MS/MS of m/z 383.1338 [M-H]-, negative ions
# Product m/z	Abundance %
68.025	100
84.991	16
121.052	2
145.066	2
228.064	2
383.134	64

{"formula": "C17H19F3N4O3", "fragments": "84.991 CF3O-, 68.025 C2H2N3-", "smiles": "O=C(CCn1ccnn1)NC1(c2cccc(OC(F)(F)F)c2)CCOCC1", "instrument": "Orbitrap ID-X", "collision_energy": "NCE 20/30/60 merged"}
